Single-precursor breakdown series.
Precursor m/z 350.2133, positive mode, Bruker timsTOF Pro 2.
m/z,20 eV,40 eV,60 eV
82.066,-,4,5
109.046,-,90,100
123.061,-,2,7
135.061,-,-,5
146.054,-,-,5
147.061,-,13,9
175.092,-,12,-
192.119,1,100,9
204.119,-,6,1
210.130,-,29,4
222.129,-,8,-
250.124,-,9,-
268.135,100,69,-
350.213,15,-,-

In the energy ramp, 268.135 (C14H19FNO3+) starts as the base peak and 109.046 (C7H6F+) ends as it.
What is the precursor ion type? [M+H]+
Main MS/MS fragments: 268.135 C14H19FNO3+; 210.130 C12H17FNO+; 192.119 C12H15FN+; 175.092 C12H12F+; 147.061 C10H8F+; 109.046 C7H6F+
Which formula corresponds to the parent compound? C20H28FNO3
Which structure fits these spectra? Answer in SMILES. C(c1ccc(F)cc1)C1(CO)CCN(C(=O)COC2CCCCC2)C1
